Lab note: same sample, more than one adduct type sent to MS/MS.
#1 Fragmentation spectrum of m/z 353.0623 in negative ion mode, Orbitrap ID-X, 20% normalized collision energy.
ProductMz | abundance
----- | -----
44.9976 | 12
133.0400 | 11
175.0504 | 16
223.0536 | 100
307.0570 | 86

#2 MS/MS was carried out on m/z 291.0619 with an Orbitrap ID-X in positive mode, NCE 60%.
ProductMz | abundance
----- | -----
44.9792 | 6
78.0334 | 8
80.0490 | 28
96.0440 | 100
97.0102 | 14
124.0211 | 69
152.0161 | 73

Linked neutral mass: 308.0641 from 353.0623 as [M+HCOO]-, 308.0652 from 291.0619 as [M+H-H2O]+
1. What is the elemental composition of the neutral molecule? C14H16N2O2S2
2. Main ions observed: from the [M+H-H2O]+ precursor, 152.0161 C7H6NOS+; 124.0211 C6H6NS+; 97.0102 C5H5S+; 80.0490 C5H6N+; 78.0334 C5H4N+
3. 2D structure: c1cnc(SC)c(C(=O)NCC(C)(O)c2cccs2)c1
